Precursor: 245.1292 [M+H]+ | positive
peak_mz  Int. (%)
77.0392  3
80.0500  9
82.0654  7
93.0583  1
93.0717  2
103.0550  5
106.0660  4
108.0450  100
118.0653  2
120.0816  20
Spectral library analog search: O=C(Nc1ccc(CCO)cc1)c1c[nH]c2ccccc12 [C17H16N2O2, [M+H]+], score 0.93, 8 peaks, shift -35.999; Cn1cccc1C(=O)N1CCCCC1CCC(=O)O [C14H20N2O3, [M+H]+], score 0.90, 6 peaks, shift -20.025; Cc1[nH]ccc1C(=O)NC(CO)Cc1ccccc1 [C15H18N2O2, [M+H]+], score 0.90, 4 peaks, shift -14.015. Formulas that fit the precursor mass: C14H16N2O2 (+3.1 ppm), C13H21ClO2 (-4.4 ppm), C8H18F2N2O4 (-6.3 ppm); 12 CHNOPSFCl formulas within 10 ppm. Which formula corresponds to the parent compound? C14H16N2O2. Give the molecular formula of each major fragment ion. 120.0816 C8H10N+; 108.0450 C6H6NO+; 106.0660 C7H8N+; 103.0550 C8H7+; 82.0654 C5H8N+; 80.0500 C5H6N+. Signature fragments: 77.0392 = phenyl. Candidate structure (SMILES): Cc1[nH]ccc1C(=O)Nc1ccc(CCO)cc1. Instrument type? Bruker timsTOF Pro 2. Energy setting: 40 eV.
